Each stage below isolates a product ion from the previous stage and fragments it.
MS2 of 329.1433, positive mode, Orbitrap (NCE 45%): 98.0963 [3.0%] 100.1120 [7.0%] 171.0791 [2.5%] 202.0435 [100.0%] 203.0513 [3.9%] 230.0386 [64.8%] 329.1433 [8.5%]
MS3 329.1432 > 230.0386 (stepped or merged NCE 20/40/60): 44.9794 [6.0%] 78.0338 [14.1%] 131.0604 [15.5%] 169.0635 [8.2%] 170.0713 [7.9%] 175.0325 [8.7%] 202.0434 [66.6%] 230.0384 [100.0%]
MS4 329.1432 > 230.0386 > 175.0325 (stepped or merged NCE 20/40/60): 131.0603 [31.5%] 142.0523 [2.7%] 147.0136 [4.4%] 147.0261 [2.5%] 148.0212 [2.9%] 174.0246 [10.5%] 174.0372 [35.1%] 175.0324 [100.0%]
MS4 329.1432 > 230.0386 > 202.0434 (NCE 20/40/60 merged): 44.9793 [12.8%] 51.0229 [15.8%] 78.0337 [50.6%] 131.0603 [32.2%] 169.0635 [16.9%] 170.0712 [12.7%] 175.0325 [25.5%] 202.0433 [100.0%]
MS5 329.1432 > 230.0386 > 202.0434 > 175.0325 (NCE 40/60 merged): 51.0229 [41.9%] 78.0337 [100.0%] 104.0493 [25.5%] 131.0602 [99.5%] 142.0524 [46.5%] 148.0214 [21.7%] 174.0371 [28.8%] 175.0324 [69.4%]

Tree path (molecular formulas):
C17H21N4OS+ -(C6H13N)-> C11H8N3OS+ -(C2HNO)-> C9H7N2S+
C17H21N4OS+ -(C6H13N)-> C11H8N3OS+ -(CO)-> C10H8N3S+ -(CHN)-> C9H7N2S+
Ion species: [M+H]+. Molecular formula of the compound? C17H20N4OS. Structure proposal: CC1CCN(C(=O)CSc2ccc(-c3cccnc3)nn2)CC1.
